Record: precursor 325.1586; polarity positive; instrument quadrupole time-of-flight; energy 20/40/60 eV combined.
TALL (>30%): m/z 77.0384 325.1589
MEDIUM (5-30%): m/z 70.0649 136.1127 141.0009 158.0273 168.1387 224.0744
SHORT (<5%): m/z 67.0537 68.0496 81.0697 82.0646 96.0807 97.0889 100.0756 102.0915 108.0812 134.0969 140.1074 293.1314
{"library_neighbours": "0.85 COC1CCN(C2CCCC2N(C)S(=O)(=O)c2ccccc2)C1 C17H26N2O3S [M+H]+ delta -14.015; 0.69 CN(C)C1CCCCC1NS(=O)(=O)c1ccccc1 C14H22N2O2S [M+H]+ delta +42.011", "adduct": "[M+H]+", "formula": "C16H24N2O3S", "fragments": "168.1387 C10H18NO+; 141.0009 C6H5O2S+; 77.0384 C6H5+", "smiles": "C1(N2CCC(OC)C2)CCCC1NS(=O)(=O)c1ccccc1", "name": "N-[(1R,2S)-2-(3-methoxypyrrolidin-1-yl)cyclopentyl]benzenesulfonamide"}
